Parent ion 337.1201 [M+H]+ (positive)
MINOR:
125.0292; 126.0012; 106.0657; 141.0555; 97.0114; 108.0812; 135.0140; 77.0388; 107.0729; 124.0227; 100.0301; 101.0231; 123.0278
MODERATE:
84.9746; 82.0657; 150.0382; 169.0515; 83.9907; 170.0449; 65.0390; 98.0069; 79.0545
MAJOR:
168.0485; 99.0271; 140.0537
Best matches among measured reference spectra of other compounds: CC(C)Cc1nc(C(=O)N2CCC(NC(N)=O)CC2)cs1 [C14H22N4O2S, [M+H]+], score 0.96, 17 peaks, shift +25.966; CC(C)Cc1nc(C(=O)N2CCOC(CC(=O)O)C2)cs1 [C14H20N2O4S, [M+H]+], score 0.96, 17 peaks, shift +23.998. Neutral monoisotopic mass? 336.1119. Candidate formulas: C14H19F3N2O2S (+2.6 ppm), C24H16O2 (-6.6 ppm), C14H17ClN6O2 (+7.9 ppm), C9H22F2N4O3S2 (+8.0 ppm); 82 CHNOPSFCl formulas within 10 ppm. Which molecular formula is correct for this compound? C14H19F3N2O2S. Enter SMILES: CC(C)Cc1nc(C(=O)N2CCCC(O)(C(F)(F)F)C2)cs1. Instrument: Bruker timsTOF Pro 2. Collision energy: 60 eV. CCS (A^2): 170.3.
